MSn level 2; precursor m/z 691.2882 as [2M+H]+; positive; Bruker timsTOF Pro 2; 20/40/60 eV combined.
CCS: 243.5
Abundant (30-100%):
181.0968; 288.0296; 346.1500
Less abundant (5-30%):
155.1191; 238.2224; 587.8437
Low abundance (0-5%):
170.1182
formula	C14H18F3N5O2
smiles	C(=O)(Nc1cnn(C)c1C(F)(F)F)N1CCCC2C(=O)N(C)CC21
